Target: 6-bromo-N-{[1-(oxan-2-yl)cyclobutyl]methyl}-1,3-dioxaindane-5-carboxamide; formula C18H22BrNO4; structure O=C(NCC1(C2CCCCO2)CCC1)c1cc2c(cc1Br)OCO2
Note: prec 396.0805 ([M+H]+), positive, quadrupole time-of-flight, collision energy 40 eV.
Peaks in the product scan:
strong (>30%): 226.9344
medium (5-30%): 243.9612 198.9396
weak (<5%): 122.0367 93.0705 135.1177
